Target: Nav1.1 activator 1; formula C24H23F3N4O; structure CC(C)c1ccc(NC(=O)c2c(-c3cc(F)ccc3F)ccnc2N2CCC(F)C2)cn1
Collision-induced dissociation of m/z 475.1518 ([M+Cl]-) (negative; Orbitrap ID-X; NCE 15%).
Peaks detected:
399.1605(201), 419.1669(999), 439.1731(431)
